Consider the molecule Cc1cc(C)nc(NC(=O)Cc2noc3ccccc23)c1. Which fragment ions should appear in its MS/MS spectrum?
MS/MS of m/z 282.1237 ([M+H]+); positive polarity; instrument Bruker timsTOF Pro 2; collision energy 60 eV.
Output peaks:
m/z (Th),INTENSITY
77.0394,0.91
79.0550,0.55
94.0658,0.05
95.0730,0.03
102.0344,0.08
104.0500,0.12
105.0343,0.04
106.0656,1.00
122.0845,0.04
123.0923,0.31
132.0451,0.09
149.0716,0.14
CCS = 165.5
